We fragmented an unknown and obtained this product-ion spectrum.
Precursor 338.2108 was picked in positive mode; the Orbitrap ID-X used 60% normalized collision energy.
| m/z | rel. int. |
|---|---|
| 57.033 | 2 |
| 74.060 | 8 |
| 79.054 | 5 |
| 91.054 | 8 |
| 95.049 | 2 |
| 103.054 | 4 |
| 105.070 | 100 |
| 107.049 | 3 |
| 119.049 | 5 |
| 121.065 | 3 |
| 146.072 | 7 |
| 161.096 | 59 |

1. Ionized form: [M+H]+
2. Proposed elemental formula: C22H27NO2
3. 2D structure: CCC(=O)N(C1CCc2c(cccc2OC)C1)C(C)c1ccccc1
